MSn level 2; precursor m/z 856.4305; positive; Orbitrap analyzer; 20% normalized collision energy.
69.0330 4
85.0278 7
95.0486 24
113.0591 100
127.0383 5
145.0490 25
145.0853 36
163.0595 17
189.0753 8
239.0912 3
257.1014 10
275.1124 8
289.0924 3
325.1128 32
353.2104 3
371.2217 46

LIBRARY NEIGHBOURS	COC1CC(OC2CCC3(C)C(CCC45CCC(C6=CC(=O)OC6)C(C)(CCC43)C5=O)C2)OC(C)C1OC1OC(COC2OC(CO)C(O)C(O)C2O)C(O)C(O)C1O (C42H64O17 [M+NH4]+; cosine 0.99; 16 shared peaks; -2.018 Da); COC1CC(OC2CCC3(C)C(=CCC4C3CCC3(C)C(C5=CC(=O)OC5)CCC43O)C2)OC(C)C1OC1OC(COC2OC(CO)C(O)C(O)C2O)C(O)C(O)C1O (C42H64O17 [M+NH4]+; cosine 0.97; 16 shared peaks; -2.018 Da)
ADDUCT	[M+NH4]+
FORMULA	C42H62O17
